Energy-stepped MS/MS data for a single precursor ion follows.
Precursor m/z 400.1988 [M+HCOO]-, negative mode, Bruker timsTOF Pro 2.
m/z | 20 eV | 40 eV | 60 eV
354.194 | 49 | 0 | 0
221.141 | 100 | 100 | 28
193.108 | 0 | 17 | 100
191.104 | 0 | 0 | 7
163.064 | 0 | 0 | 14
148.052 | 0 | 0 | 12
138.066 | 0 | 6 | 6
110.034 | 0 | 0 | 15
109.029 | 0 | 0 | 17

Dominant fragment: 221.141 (C11H17N4O-) at low energy, 193.108 (C9H13N4O-) at high energy.
Q: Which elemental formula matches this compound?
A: C19H25N5O2
Q: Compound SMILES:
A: CCOc1cc(NC2CCN(C(=O)NCc3ccccc3)CC2)ncn1
